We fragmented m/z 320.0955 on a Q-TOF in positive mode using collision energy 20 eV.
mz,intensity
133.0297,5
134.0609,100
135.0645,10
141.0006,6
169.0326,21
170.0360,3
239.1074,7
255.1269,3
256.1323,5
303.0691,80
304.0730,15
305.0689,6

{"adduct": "[M+H]+", "candidate_formulas": "C16H17NO4S (+1.2 ppm), C11H18ClN5O2S (+3.9 ppm), C10H22ClNO6S (+8.1 ppm), C16H18ClN3S (-8.7 ppm); 56 CHNOPSFCl formulas within 10 ppm", "formula": "C16H17NO4S", "fragments": "303.0691 C16H15O4S+, 169.0326 C8H9O2S+, 134.0609 C8H8NO+", "neutral_losses": "H3N (ammonia) to 303.0691", "smiles": "CCOc1ccc(S(=O)(=O)Cc2cccc(C(N)=O)c2)cc1"}
